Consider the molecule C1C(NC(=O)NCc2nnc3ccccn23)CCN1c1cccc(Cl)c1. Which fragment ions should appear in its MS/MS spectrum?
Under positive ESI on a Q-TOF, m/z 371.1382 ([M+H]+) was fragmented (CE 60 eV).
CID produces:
(78.034, 204) "C5H4N+"
(93.045, 41) "C5H5N2+"
(111.000, 27) "C6H4Cl+"
(120.056, 113) "C6H6N3+"
(132.056, 999) "C7H6N3+"
(138.011, 56) "C7H5ClN+"
(175.062, 62) "C8H7N4O+"
(180.058, 73) "C10H11ClN+"
CCS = 184.5
